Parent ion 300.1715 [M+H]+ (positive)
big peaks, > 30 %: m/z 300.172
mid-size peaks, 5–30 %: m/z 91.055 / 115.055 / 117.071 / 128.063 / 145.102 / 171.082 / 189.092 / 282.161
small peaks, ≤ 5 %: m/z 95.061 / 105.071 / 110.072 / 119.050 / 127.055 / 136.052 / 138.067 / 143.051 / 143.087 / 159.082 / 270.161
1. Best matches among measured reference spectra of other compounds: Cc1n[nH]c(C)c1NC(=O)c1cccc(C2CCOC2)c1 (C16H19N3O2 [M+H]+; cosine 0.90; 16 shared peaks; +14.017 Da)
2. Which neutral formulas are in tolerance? C9H23ClFN7O (+1.9 ppm), C17H21N3O2 (+2.8 ppm), C16H26ClNO2 (-3.3 ppm), C9H25N5O4S (+5.0 ppm), C12H19F2N7 (-9.3 ppm); 21 CHNOPSFCl formulas within 10 ppm
3. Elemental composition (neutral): C17H21N3O2
4. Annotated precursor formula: C17H22N3O2+
5. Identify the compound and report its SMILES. Cc1n[nH]c(C)c1NC(=O)c1cccc(C2CCCOC2)c1
6. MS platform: Bruker timsTOF Pro 2
7. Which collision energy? 20/40/60 eV combined
8. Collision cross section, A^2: 184.8
